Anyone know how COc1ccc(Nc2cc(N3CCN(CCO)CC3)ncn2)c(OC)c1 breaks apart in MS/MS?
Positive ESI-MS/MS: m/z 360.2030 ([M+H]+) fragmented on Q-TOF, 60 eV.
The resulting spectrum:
138.058:14 162.056:14 188.065:12 189.067:82 215.091:51 216.083:31 217.093:12 227.092:24 229.100:18 230.089:17 241.109:37 242.099:18 243.091:13 244.098:27 245.104:100 257.105:21 258.116:13 259.120:47 270.112:16 285.135:22
